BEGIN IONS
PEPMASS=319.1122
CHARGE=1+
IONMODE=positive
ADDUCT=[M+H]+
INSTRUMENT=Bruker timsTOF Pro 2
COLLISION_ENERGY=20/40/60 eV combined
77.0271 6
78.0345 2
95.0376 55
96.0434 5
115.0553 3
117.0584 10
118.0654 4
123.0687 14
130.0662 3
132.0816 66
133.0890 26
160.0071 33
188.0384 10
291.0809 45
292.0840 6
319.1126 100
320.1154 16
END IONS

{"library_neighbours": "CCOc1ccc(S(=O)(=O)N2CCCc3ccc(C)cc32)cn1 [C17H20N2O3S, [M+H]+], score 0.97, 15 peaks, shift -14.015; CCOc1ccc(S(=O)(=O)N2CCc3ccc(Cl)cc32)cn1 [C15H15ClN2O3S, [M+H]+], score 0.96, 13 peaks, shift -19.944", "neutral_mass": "318.1038", "formula": "C16H18N2O3S", "smiles": "CCOc1ccc(S(=O)(=O)N2CCCc3ccccc32)cn1"}
